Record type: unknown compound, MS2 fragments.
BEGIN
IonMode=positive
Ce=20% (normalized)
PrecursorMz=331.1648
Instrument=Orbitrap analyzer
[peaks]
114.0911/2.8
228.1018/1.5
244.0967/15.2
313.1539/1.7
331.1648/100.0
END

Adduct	[M+H]+
Formula	C18H22N2O4
Groups	lactam, ketone, tertiary amine, benzene ring, morpholine
Smiles	CC(=O)C1=C(O)C(=O)N(CCN2CCOCC2)C1c1ccccc1
